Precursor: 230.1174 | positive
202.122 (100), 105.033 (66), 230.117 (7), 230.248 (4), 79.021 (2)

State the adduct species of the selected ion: [M+H-H2O]+. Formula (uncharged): C14H17NO3. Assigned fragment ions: 202.122 C13H16NO+; 105.033 C7H5O+. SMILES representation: C(=O)(c1ccccc1)N1CCCCC1(C)C(=O)O. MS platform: Orbitrap ID-X. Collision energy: 20% (normalized).
